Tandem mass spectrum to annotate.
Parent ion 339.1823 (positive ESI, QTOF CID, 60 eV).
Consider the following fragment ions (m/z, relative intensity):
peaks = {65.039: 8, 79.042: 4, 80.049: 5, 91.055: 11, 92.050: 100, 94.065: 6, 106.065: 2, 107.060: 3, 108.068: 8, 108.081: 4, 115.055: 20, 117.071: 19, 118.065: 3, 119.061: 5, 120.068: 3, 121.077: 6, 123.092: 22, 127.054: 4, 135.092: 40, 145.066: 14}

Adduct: [M+H]+
Precursor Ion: C19H23N4O2+
Formula: C19H22N4O2
Rdbe: 11
Groups: aniline nitrogen; urea; benzene ring; pyridine; furan
Smiles: CC(NC(=O)NCc1cccnc1N(C)C)c1cc2ccccc2o1
